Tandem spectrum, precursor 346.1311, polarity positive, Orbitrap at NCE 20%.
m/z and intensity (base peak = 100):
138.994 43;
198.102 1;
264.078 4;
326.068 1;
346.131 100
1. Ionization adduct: [M+H]+
2. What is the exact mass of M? 345.1244
3. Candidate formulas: C13H25F2NO3S2 (-1.6 ppm), C18H20ClN3O2 (-1.7 ppm), C12H25Cl2N3O4 (+4.7 ppm); 32 CHNOPSFCl formulas within 5 ppm
4. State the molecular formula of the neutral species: C18H20ClN3O2
5. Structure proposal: O=C(c1ccccc1Cl)N1CCCC(Cc2nc(C3CC3)no2)C1
